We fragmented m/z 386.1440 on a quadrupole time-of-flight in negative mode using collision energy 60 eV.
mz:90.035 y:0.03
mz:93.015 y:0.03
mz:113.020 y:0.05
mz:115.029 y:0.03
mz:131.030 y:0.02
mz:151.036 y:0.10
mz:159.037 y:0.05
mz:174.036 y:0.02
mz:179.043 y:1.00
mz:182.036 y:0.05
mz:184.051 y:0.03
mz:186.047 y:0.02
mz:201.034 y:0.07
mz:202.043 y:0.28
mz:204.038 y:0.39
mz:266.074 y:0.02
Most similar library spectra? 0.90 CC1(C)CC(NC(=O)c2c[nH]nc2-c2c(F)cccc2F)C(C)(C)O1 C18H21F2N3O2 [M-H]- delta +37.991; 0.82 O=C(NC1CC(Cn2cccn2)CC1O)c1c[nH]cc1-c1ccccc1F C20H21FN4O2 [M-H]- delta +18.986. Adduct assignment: [M-H]-. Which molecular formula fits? C19H19F2N5O2. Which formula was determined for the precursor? C19H18F2N5O2-. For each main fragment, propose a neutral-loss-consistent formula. 204.038 C10H4F2N3-; 184.051 C10H6N3O-; 182.036 C10H4N3O-; 179.043 C9H5F2N2-; 159.037 C9H4FN2-; 113.020 C6H3F2-; 93.015 C6H2F-. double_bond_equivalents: 12. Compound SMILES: O=C(NC1CC(Cn2cccn2)CC1O)c1c[nH]nc1-c1c(F)cccc1F.
